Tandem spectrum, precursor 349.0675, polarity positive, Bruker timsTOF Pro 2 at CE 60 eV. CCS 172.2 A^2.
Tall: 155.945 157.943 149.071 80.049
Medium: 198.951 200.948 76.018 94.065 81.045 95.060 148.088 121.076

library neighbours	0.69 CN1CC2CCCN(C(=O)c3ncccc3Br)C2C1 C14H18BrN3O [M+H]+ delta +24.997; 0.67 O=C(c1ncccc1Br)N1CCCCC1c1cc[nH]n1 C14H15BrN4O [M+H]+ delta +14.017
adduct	[M+H]+
neutral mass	348.0586
formula	C15H17BrN4O
precursor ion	C15H18BrN4O+
groups	amide; pyridine; pyrazole; aryl bromide
smiles	CCN(C(=O)c1cc(C2CC2)nn1C)c1ccc(Br)cn1
